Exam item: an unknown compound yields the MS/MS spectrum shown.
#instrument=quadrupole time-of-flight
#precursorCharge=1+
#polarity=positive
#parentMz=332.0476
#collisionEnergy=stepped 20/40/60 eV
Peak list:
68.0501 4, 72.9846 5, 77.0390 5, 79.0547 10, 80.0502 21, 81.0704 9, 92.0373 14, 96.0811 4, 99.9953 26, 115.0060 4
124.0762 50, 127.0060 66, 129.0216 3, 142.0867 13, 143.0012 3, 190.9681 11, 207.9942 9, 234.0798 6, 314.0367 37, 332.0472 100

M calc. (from [M+H]+): 332.0476 - 1.0073 = 331.0403 Da
How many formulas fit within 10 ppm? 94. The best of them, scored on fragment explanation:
C8H15FN3O6PS 0.0 ppm, 96%
C12H14ClN3O4S +2.9 ppm, 100%
C11H14N3O5PS +3.5 ppm, 98%
C10H16ClF2N3OS2 +3.6 ppm, 94%
C9H16F2N3O2PS2 +4.1 ppm, 96%
Spectrum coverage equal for C12H14ClN3O4S and C11H14N3O5PS. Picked C12H14ClN3O4S, +2.9 ppm, RDBE 7.
Reading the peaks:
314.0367 C12H13ClN3O3S+, loss of water (H2O)
207.9942 C5H7ClN3O2S+, loss of C7H8O2
190.9681 C5H4ClN2O2S+, loss of C7H11NO2
142.0867 C7H12NO2+, loss of C5H3ClN2O2S
124.0762 C7H10NO+, loss of C5H5ClN2O3S
92.0373 C5H4N2+, loss of C7H11ClNO4S
81.0704 C6H9+, loss of C6H6ClN3O4S
80.0502 C5H6N+, loss of C7H9ClN2O4S
79.0547 C6H7+, loss of C6H8ClN3O4S
Best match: C12CCC(C(C(=O)O)C1)N2S(=O)(=O)c1cc(Cl)cnc1N [C12H14ClN3O4S]
